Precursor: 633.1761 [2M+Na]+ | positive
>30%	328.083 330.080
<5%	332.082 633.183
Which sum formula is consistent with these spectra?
C15H16ClN3O2
RDBE:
9
Which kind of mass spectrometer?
Bruker timsTOF Pro 2
Energy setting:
20 eV
CCS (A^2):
261.0
